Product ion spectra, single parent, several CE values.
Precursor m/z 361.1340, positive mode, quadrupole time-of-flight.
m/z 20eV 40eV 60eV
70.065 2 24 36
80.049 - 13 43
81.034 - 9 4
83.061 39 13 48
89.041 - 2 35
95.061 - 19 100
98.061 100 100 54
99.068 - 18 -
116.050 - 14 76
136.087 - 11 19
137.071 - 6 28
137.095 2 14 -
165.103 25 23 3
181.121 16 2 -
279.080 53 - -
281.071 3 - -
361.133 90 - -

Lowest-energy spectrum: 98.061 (C5H8NO+) on top. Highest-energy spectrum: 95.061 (C5H7N2+) on top.
- Fragmented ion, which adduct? [M+H]+
- Molecular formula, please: C17H20N4O3S
- Give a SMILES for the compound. Cc1ccc(C#N)cc1S(=O)(=O)NC1CCCOC1c1cnn(C)c1
